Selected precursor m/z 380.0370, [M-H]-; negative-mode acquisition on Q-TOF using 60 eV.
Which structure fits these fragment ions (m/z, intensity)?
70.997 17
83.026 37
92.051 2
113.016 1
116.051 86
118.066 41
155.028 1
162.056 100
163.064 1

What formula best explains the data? C15H15N3O5S2
Resolved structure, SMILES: CC(=O)Nc1nc(C)c(S(=O)(=O)N2c3ccccc3CC2C(=O)O)s1
